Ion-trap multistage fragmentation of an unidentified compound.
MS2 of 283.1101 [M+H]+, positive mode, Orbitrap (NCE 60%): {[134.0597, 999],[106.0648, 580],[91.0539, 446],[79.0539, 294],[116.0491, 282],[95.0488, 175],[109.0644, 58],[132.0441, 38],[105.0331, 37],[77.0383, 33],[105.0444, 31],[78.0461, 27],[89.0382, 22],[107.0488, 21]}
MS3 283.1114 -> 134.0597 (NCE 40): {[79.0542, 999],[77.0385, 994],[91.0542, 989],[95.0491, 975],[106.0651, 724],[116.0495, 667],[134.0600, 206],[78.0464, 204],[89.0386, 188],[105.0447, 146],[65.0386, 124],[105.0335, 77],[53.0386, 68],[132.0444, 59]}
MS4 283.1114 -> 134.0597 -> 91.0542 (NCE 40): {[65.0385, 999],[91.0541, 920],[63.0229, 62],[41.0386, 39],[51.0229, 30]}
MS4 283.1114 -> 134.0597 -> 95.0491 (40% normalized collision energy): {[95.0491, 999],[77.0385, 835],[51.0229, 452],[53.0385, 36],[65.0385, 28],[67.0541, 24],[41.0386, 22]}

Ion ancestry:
C13H19N2O3S+ -(C5H11NO2S)-> C8H8NO+ -(CHNO)-> C7H7+
C13H19N2O3S+ -(C5H11NO2S)-> C8H8NO+ -(C2HN)-> C6H7O+
FORMULA: C13H18N2O3S
SMILES: N(C)(C(=O)c1ccccc1NC)C1CCS(=O)(=O)C1
